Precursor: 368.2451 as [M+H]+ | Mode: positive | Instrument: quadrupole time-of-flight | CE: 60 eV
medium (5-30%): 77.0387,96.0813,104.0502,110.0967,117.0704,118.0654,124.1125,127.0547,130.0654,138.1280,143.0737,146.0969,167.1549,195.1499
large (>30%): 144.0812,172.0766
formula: C21H29N5O
smiles: Cc1c(CC(=O)N2CCCC3(CCN(C)CC3)C2)nnn1-c1ccccc1
